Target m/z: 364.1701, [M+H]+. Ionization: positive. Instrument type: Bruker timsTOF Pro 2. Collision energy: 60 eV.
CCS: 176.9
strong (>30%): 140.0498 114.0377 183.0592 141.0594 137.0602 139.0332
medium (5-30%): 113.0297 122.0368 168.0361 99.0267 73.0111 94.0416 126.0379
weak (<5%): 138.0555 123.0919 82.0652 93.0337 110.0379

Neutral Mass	363.1617
Candidate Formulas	C26H21NO (+1.4 ppm), C15H24ClF2N5O (-2.5 ppm), C18H25N3O3S (+3.2 ppm), C13H29ClF2N3O2P (-7.1 ppm); 63 CHNOPSFCl formulas within 10 ppm
Formula	C18H25N3O3S
Fragments	183.0592 C8H11N2OS+; 137.0602 C8H9O2+; 114.0377 C5H8NS+
Smiles	C(NC(=O)NC(C)c1sc(C)nc1C)c1ccc(OCC)c(OC)c1
